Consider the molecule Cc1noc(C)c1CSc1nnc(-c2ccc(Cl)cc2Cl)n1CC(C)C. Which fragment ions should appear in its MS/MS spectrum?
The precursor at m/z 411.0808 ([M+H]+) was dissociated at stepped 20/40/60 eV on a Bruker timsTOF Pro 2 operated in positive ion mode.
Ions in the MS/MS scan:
68.050 22
110.061 48
245.966 100
302.028 88
411.081 34
Collision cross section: 191.4
